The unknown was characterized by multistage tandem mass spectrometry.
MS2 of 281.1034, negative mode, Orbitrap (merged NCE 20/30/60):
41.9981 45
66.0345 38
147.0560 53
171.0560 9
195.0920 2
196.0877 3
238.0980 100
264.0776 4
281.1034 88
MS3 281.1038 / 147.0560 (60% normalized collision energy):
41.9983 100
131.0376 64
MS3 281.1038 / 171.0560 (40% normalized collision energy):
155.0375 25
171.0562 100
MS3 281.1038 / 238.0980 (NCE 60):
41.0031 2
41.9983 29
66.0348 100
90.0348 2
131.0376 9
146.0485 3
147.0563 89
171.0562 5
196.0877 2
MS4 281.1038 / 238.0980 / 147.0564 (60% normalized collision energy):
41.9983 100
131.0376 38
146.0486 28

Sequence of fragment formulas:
C15H13N4O2-, minus C7H6N2O gives C8H7N2O-
C15H13N4O2-, minus C5H6N2O gives C10H7N2O-
C15H13N4O2-, minus CHNO gives C14H12N3O-, minus C6H5N gives C8H7N2O-
{"adduct": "[M-H]-", "formula": "C15H14N4O2", "smiles": "CC(=C1C(=O)Nc2ccc(NC(N)=O)cc21)c1ccc[nH]1"}
